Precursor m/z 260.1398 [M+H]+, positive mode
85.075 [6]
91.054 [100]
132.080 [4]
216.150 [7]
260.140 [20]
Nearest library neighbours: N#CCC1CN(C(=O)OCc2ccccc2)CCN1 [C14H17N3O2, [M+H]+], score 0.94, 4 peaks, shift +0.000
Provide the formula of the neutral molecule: C14H17N3O2
What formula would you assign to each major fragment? 216.150 C13H18N3+; 132.080 C9H10N+
Putative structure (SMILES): N#CCC1CNCCN1C(=O)OCc1ccccc1
Which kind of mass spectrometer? Orbitrap ID-X
Which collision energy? 15% (normalized)
